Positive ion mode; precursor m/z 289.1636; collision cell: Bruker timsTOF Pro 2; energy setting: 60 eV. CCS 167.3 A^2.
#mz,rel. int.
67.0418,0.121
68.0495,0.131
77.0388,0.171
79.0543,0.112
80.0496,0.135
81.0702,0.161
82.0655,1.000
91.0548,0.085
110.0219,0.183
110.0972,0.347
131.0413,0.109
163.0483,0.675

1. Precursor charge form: [M+H]+
2. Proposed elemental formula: C13H19F3N4
3. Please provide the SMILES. N(Cc1cc(C(F)(F)F)nn1C)C1CCNC12CCC2
